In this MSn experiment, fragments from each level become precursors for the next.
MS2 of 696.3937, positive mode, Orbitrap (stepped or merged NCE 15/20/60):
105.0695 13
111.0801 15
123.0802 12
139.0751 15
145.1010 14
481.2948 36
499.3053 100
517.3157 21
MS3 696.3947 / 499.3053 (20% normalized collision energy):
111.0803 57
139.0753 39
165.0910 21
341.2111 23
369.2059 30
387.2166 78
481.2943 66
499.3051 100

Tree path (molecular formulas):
C36H58NO12+, minus C6H15NO6 gives C30H43O6+
Adduct: [M+NH4]+
Formula: C36H54O12
Class: Steroidal glycosides
Np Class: Terpenoids; Triterpenoids; Cucurbitane triterpenoids
Name: arvenin III
Smiles: CC12CC(O)C(C(C)(O)C(=O)C=CC(C)(C)O)C1(C)CC(=O)C1(C)C3CC(OC4OC(CO)C(O)C(O)C4O)C(=O)C(C)(C)C3=CCC12
Reported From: Picrorhiza kurrooa, Bryonia cretica
